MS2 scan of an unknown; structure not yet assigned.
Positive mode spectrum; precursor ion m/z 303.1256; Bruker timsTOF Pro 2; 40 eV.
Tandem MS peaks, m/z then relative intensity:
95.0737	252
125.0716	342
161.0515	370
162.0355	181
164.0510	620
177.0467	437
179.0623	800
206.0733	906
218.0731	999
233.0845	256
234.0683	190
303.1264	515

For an [M+H]+ ion, the uncharged species has mass 303.1256 - 1.0073 = 302.1183 Da.
The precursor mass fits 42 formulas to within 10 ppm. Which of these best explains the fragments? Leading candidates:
C16H19N2O2P -0.3 ppm, 78%
C7H17ClF2N8O +0.4 ppm, 82%
C15H15FN4O2 +1.4 ppm, 95%
C10H16ClFN8 +4.2 ppm, 63%
C8H12F2N10O +6.5 ppm, 79%
Final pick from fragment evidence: C15H15FN4O2, at +1.4 ppm, RDBE 10.
Here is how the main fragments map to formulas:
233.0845 C11H10FN4O+, loss of C4H6O
179.0623 C9H8FN2O+, loss of C6H8N2O
177.0467 C9H6FN2O+, loss of C6H10N2O
162.0355 C9H5FNO+, loss of C6H11N3O
161.0515 C9H6FN2+, loss of C6H10N2O2
The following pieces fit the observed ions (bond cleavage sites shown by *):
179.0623 *n1cnc2cc(F)c(C)cc2c1=O
177.0467 *n1cnc2cc(F)c(C)cc2c1=O
Confirmed: Cc1cc2c(=O)n(Cc3noc(C(C)C)n3)cnc2cc1F (C15H15FN4O2).
